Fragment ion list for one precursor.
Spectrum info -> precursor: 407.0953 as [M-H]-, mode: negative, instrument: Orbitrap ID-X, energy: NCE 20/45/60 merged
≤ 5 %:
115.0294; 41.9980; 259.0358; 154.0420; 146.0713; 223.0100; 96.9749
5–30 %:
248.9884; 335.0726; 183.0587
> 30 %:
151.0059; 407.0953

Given [M-H]-, one obtains M = 407.0953 + 1.0073 = 408.1026 Da.
Mass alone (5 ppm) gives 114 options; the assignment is C18H21ClN4O3S, error +0.7 ppm, RDBE 10.
Subformula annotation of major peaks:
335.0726 C15H16ClN4OS-, loss of C3H4O2
248.9884 C11H6ClN2OS-, loss of C7H14N2O2
ID: CCOC(=O)N1CCN(C(=O)Cc2csc(Nc3cccc(Cl)c3)n2)CC1  FORMULA: C18H21ClN4O3S
